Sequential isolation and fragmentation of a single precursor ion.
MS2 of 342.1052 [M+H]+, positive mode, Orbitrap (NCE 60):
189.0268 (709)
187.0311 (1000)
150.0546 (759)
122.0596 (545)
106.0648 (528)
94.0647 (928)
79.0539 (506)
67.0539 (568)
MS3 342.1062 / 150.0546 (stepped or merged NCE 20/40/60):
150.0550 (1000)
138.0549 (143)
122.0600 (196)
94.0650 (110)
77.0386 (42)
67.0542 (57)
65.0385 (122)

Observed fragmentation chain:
C15H15F3N3O3+, minus C7H7F3N2O gives C8H8NO2+
1. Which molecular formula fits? C15H14F3N3O3
2. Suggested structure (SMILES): O=C(Nc1ccc(C(F)(F)F)nc1)c1coc(C2CCOCC2)n1
